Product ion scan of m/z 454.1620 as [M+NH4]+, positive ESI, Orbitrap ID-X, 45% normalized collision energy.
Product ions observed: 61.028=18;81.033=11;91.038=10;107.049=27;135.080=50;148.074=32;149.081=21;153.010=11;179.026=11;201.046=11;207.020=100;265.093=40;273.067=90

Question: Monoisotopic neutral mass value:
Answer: 436.1289
Question: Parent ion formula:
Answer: C22H29ClNO7+
Question: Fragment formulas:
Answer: 273.067 C16H14ClO2+; 207.020 C11H8ClO2+; 135.080 C9H11O+; 107.049 C7H7O+; 61.028 C2H5O2+
Question: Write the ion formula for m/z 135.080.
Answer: C9H11O+
Question: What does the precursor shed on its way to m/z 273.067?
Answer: C6H15NO5
Question: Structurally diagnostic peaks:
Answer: 107.049 = hydroxybenzyl
Question: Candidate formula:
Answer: C22H25ClO7
Question: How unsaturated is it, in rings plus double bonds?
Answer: 10
Question: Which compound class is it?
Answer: Benzene and substituted derivatives / Diphenylmethanes
Question: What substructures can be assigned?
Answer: alcohol, benzene ring, aryl chloride
Question: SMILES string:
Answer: CCOc1ccc(Cc2cc(C34OCC(CO)(O3)C(O)C(O)C4O)ccc2Cl)cc1
Question: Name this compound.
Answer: Ertugliflozin
